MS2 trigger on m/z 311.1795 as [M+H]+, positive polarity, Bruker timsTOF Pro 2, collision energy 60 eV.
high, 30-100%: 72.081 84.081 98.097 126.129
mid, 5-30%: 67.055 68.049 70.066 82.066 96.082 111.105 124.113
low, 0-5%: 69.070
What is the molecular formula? C16H26N2O2S
Best-matching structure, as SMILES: CCCN1CCC(Nc2ccc(C)c(S(C)(=O)=O)c2)CC1
